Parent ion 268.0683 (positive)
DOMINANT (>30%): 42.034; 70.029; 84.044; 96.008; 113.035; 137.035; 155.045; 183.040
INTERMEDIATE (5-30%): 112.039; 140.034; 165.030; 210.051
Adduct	[M+H]+
Formula	C9H9N5O5
Groups	alcohol; pyrimidine
Smiles	[N-]=[N+]=NC1(CO)OC2C(Oc3nc(=O)ccn32)C1O
Instrument	Orbitrap ID-X, MSn scans merged into one pseudo-MS2
Collision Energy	merged NCE 15/20/40/60
